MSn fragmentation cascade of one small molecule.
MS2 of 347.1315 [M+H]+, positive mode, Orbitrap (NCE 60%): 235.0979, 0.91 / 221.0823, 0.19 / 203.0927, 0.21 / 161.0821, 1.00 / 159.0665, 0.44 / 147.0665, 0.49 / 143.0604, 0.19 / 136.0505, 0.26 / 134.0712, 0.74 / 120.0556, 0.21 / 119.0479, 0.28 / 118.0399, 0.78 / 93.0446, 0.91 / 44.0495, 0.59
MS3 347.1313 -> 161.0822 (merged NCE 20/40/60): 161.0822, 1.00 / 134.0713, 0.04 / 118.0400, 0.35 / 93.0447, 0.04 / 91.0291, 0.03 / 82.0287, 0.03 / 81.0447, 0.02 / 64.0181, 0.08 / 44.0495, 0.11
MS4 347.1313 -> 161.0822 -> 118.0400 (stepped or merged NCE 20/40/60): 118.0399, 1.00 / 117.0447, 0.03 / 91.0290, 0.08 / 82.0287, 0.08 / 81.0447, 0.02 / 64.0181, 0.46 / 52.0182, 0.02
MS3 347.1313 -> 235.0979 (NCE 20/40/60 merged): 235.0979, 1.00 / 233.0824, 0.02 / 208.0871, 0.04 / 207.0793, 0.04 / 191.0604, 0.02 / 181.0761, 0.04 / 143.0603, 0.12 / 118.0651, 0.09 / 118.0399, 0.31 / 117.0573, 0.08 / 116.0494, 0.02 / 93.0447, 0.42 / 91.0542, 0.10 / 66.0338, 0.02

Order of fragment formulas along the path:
C17H17F2N4O2+ -(C9H8F2O2)-> C8H9N4+ -(C2H5N)-> C6H4N3+
C17H17F2N4O2+ -(C3H6F2O2)-> C14H11N4+
What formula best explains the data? C17H16F2N4O2. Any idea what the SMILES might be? FC(F)Oc1cccc(C2CN(c3ncnc4[nH]ccc34)CCO2)c1.
